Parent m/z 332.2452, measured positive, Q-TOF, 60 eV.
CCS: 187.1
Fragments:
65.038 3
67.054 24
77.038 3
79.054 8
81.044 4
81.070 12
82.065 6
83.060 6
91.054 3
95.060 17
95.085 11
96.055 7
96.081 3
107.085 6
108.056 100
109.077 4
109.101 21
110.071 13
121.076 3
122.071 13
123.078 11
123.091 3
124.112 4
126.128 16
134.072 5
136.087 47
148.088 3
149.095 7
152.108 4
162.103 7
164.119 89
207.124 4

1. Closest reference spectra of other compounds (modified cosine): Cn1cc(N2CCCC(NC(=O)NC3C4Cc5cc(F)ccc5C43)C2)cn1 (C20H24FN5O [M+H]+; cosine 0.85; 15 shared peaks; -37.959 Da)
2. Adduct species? [M+H]+
3. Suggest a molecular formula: C18H29N5O
4. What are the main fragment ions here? 164.119 C9H14N3+; 136.087 C7H10N3+; 126.128 C8H16N+; 110.071 C5H8N3+; 109.101 C8H13+; 108.056 C5H6N3+; 95.060 C5H7N2+; 67.054 C5H7+
5. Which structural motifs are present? urea; piperidine; pyrrolidine; pyrazole
6. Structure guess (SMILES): C1CCC2CN(C(=O)NC3CCCN(c4cnn(C)c4)C3)CC2C1
7. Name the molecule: N-[1-(1-methyl-1H-pyrazol-4-yl)piperidin-3-yl]-octahydro-1H-isoindole-2-carboxamide
